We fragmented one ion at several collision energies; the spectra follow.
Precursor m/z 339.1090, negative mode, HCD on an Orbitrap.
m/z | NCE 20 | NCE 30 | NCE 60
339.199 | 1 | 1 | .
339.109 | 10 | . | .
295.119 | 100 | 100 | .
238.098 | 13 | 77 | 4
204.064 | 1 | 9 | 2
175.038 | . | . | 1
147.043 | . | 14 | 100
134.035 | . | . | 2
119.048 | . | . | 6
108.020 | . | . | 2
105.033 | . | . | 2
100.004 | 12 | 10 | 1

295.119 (C16H15N4O2-) is most intense at low collision energy but is overtaken by 147.043 (C7H5N3O-) at high collision energy.
Which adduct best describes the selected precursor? [M-H]-. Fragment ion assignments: 295.119 C16H15N4O2-, 238.098 C14H12N3O-, 147.043 C7H5N3O-, 100.004 C3H2NO3-. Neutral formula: C17H16N4O4. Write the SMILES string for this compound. O=C(O)CNC(=O)c1c(=O)cc(CCc2ccccc2)n2[nH]cnc12. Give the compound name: Enarodustat.
